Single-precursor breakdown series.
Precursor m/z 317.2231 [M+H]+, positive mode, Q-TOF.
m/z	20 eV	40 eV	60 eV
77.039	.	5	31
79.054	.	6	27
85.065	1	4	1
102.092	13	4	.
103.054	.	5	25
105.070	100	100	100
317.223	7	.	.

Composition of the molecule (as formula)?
C19H28N2O2
Propose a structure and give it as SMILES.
CC(c1ccccc1)N(CC1CCC1)C(=O)NC1CCOCC1
